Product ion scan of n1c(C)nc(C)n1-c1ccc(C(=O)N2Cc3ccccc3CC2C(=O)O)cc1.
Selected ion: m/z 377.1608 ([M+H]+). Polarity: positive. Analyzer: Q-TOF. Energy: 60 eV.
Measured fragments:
data <- data.frame(peak_mz = c(77.0393, 79.0550, 92.0497, 98.0715, 103.0547, 105.0701, 106.0661, 115.0545, 120.0448, 130.0656, 131.0609, 133.0763, 142.0657, 159.0573, 172.0875, 173.0952, 202.0982, 217.1079, 218.0930, 229.1089),
  h = c(3, 4, 10, 3, 4, 6, 3, 4, 2, 2, 8, 5, 3, 5, 6, 100, 10, 4, 36, 23),
  label = c("C6H5+", "C6H7+", "C6H6N+", "C4H8N3+", "C8H7+", "C8H9+", "C7H8N+", "C9H7+", "C7H6NO+", "C9H8N+", NA, NA, "C10H8N+", NA, "C10H10N3+", NA, "C11H12N3O+", "C11H13N4O+", NA, "C12H13N4O+"))
CCS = 202.6
